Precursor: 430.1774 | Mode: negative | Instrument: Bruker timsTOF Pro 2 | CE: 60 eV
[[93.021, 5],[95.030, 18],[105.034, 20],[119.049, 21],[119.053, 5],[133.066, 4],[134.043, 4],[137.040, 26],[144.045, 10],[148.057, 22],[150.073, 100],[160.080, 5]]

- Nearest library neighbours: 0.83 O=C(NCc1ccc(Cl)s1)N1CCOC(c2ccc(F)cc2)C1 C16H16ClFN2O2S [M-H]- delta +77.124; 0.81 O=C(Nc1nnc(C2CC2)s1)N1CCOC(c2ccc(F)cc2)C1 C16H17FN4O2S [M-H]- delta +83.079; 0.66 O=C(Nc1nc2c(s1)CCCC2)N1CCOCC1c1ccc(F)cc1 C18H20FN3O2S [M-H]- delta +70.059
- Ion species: [M+HCOO]-
- Calc. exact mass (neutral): 385.1802
- Formula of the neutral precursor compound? C21H24FN3O3
- Interpreted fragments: 150.073 C9H9FN-; 148.057 C9H7FN-; 137.040 C8H6FO-
- Assign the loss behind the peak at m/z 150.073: C13H16N2O5
- SMILES: O=C(NCc1ccnc(OCC2CC2)c1)N1CCOC(c2ccc(F)cc2)C1
